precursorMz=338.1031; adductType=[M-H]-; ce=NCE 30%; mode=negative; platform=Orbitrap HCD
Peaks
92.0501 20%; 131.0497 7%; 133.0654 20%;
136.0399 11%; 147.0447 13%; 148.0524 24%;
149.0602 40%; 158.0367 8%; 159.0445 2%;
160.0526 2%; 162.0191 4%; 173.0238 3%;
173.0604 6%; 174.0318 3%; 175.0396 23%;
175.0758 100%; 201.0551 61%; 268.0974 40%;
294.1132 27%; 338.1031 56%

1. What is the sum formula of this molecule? C19H17NO5
2. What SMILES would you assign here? O=C(O)c1ccc(NC(=O)C2CC2c2ccc3c(c2)OCCO3)cc1
